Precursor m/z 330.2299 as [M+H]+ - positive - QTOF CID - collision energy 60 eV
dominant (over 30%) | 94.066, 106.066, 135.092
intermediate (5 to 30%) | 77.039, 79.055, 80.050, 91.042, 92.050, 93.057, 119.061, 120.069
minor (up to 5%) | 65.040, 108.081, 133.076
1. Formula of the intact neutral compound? C18H27N5O
2. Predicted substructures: secondary amine, pyridine, pyrazole
3. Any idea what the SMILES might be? Cn1nccc1C1OCCCC1CNCc1cccc(N(C)C)n1
